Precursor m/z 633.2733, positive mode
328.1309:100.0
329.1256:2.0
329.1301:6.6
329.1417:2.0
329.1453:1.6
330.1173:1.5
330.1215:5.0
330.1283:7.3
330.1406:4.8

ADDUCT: [2M+Na]+
FORMULA: C12H23N3O4S
PRECURSOR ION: C24H46N6NaO8S2+
INSTRUMENT: Bruker timsTOF Pro 2
COLLISION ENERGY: 40 eV
CCS: 232.6
